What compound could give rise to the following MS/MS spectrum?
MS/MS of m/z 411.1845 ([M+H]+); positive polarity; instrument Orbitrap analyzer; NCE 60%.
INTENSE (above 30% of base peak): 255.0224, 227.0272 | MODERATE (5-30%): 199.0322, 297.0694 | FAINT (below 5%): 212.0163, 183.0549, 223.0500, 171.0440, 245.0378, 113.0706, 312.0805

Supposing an [M+H]+ ion, M works out to 411.1845 - 1.0073 = 410.1772 Da.
Accurate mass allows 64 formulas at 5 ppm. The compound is C22H26N4O2S (-1.0 ppm, 12 rings plus double bonds).
Reading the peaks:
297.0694 C16H13N2O2S+, loss of C6H14N2
255.0224 C13H7N2O2S+, loss of C9H20N2
227.0272 C12H7N2OS+, loss of C10H20N2O
212.0163 C12H6NOS+, loss of C10H21N3O
199.0322 C11H7N2S+, loss of C11H20N2O2
Top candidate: 6-isopropyl-9-[(4-methyl-1,4-diazepan-1-yl)carbonyl]pyrido[2,3-b][1,5]benzothiazepin-5(6H)-one, C22H26N4O2S, SMILES CC(C)N1C(=O)c2cccnc2Sc2cc(C(=O)N3CCCN(C)CC3)ccc21
